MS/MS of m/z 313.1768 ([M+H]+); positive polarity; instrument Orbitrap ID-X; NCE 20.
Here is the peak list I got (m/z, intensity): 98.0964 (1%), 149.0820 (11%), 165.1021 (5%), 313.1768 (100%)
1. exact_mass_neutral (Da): 312.1699
2. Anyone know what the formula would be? C16H20N6O
3. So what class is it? Piperidines / N-acylpiperidines
4. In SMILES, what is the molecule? CC1CCN(C(=O)CC#N)CC1N(C)c1ncnc2[nH]ccc12
5. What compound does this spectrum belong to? Tofacitinib
